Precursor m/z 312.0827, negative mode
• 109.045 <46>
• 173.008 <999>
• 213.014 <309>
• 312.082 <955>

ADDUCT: [M-H]-
NEUTRAL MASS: 313.0896
CANDIDATE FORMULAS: C13H16FN3O3S (+1.1 ppm), C11H18F3N3S2 (+1.8 ppm), C13H14ClF2N5 (-1.9 ppm), C11H21FNO4PS (-4.2 ppm), C14H17FNO4P (+6.6 ppm); 53 CHNOPSFCl formulas within 10 ppm
FORMULA: C13H16FN3O3S
FRAGMENTS: 173.008 C7H6FO2S-, 109.045 C7H6F-
SMILES: Cc1ccc(S(=O)(=O)Nc2noc(C(C)(C)C)n2)cc1F
INSTRUMENT: Bruker timsTOF Pro 2
COLLISION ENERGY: 20 eV
CCS: 172.8
